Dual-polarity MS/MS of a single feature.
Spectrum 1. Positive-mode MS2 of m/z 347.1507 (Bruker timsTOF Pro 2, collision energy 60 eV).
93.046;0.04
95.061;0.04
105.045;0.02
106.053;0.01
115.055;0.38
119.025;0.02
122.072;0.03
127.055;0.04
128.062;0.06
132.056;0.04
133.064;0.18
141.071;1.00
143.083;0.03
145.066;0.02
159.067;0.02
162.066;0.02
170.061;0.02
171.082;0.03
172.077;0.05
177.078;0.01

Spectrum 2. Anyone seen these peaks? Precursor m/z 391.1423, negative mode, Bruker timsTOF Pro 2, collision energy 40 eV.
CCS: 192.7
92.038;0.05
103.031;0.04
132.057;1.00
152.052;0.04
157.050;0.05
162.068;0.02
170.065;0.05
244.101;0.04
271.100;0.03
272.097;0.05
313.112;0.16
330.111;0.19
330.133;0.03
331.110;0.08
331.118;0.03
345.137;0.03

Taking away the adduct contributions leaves 346.1434 from 347.1507 as [M+H]+; 346.1441 from 391.1423 as [M+HCOO]-.
1. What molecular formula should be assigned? C20H18N4O2
2. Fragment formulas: from the [M+HCOO]- precursor, 345.137 C20H17N4O2-, 313.112 C19H13N4O-, 152.052 C11H6N-, 132.057 C7H6N3-, 103.031 C6H3N2-
3. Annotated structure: COc1ccc2ccccc2c1CNC(=O)c1ccc2nnc(C)n2c1
